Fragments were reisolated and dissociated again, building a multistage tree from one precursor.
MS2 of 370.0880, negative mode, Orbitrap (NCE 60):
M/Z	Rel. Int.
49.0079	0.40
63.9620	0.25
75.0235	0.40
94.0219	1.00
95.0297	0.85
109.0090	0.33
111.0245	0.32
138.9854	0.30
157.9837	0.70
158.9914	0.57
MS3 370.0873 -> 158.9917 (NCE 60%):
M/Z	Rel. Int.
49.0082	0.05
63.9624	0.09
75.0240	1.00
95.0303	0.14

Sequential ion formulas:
C15H17FN3O5S- -(C9H13N3O3)-> C6H4FO2S-
{"adduct": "[M-H]-", "formula": "C15H18FN3O5S", "smiles": "COCCn1nc(C)c(NS(=O)(=O)c2ccc(C(=O)O)c(F)c2)c1C"}
